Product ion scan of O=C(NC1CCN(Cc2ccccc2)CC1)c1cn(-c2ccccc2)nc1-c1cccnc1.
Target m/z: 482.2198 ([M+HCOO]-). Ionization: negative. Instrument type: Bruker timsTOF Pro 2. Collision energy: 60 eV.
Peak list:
116.0509 341 C8H6N-
143.0605 56 C9H7N2-
220.0880 999 C14H10N3-
CCS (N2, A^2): 231.1
